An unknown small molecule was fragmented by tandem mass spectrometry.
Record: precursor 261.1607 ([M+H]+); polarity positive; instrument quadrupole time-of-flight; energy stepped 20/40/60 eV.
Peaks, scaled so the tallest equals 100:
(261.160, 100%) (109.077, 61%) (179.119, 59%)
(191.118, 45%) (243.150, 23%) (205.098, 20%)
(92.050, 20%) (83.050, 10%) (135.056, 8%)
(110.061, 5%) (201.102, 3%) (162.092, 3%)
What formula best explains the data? C15H20N2O2. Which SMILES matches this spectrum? CC(C)C(=O)Nc1cccc(NC(=O)C2CC2C)c1. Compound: 2-methyl-N-[3-(2-methylpropanamido)phenyl]cyclopropane-1-carboxamide.
